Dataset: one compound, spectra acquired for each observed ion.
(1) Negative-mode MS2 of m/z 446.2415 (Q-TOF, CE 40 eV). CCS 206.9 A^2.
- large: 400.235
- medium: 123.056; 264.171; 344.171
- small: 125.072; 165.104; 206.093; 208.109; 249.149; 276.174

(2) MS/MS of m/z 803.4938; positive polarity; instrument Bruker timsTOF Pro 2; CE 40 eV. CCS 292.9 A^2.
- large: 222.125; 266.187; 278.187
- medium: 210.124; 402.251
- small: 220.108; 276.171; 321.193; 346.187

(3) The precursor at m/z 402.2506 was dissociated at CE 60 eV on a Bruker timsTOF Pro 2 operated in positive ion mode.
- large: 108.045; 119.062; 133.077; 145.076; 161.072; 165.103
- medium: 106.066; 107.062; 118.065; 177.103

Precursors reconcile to 401.2433 from 446.2415 as [M+HCOO]-; 401.2433 from 803.4938 as [2M+H]+; 401.2433 from 402.2506 as [M+H]+.
Formula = C21H31N5O3
Fragments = from the [2M+H]+ precursor, 402.251 C21H32N5O3+; 278.187 C15H24N3O2+; 266.187 C14H24N3O2+; 222.125 C11H16N3O2+; 210.124 C10H16N3O2+
Smiles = COCCn1cc(C2C(CNC(=O)c3cccn3C)CC(=O)N2C(C)(C)C)cn1
